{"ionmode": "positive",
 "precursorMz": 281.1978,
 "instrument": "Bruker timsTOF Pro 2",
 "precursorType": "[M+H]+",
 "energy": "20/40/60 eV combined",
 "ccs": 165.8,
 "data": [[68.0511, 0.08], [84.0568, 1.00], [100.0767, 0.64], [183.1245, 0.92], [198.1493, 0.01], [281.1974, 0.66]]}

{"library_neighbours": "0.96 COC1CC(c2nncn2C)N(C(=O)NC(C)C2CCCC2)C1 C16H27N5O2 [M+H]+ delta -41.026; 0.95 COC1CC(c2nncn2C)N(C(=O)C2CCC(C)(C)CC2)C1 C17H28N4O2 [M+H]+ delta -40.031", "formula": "C14H24N4O2", "fragments": "183.1245 C8H15N4O+, 100.0767 C5H10NO+, 84.0568 C3H6N3+, 68.0511 C4H6N+", "rdbe": "5", "smiles": "CCC(CC)C(=O)N1CC(OC)CC1c1nncn1C"}
